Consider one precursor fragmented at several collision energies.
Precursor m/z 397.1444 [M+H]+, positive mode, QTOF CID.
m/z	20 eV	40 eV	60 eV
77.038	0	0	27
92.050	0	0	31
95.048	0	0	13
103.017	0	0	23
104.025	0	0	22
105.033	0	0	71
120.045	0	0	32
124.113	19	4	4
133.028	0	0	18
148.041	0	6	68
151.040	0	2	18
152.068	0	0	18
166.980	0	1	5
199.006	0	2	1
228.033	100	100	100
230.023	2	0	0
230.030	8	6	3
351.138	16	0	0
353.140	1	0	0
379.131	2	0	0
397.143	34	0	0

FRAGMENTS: 351.138 C17H23N2O4S+; 228.033 C9H10NO4S+; 151.040 C8H7O3+; 148.041 C8H6NO2+; 133.028 C8H5O2+; 124.113 C8H14N+; 120.045 C7H6NO+; 105.033 C7H5O+
FORMULA: C18H24N2O6S
SMILES: CNS(=O)(=O)c1cc(C(=O)N2C(C(=O)O)CC3CCCCC32)ccc1OC
